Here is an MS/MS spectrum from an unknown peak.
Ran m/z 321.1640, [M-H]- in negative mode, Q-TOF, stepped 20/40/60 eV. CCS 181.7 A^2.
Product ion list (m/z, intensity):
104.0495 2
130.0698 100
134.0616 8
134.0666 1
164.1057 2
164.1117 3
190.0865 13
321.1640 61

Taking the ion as [M-H]-, the neutral mass is 321.1640 + 1.0073 = 322.1713 Da.
Formula: C17H26N2O2S, -0.7 ppm, RDBE 6 (one of 30 candidates at 10 ppm).
Top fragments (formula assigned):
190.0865 C11H12NO2-, loss of C6H13NS
134.0616 C8H8NO-, loss of C9H17NOS
130.0698 C6H12NS-, loss of C11H13NO2
Which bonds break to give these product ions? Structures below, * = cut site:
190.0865 *C(=O)NC(CCCO)c1ccccc1
134.0616 *C(=O)NC(*)c1ccccc1
130.0698 *NCC1(C)CCCS1
In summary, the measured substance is c1(C(CCCO)NC(=O)NCC2(C)CCCS2)ccccc1, of composition C17H26N2O2S.
